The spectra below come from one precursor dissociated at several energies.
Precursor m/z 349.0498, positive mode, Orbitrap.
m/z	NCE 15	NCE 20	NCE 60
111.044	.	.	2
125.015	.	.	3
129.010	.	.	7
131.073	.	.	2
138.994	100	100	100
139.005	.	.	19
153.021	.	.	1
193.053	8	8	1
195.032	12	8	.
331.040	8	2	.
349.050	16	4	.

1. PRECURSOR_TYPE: [M+H]+
2. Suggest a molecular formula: C17H14Cl2N2O2
3. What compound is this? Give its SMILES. O=C(c1ccccc1Cl)N1N=C(C)CC1(O)c1ccc(Cl)cc1
